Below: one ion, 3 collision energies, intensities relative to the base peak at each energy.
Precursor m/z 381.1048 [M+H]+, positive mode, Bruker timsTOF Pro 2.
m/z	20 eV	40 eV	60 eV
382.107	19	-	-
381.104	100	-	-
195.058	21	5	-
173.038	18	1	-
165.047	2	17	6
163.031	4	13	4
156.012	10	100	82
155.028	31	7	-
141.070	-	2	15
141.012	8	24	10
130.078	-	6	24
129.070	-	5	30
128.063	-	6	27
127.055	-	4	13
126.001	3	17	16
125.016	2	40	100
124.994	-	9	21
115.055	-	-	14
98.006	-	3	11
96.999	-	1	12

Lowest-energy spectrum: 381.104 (C18H22ClN2O3S+) on top. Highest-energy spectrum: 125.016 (C7H6Cl+) on top.
For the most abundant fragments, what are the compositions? 195.058 C11H12ClO+, 165.047 C10H10Cl+, 163.031 C10H8Cl+, 156.012 C6H6NO2S+, 155.028 C6H7N2OS+, 141.070 C11H9+, 141.012 C5H5N2OS+, 130.078 C10H10+
Proposed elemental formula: C18H21ClN2O3S
Compound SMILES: COCc1nc(C(=O)NCC2(c3cccc(Cl)c3)CCOCC2)cs1
